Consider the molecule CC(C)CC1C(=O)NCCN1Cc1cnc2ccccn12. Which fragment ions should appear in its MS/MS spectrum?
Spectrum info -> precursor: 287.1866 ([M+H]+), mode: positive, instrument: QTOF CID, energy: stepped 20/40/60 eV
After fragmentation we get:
      Mass  rel. int.        ion
   287.188      1.000 C16H23N4O+
   119.061      0.630    C7H7N2+
   113.072      0.499   C5H9N2O+
   131.061      0.210    C8H7N2+
    85.077      0.141    C4H9N2+
    78.035      0.083     C5H4N+
   141.139      0.052   C8H17N2+
   133.076      0.038    C8H9N2+
    84.045      0.030    C4H6NO+
   169.134      0.026  C9H17N2O+
Collision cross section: 169.7
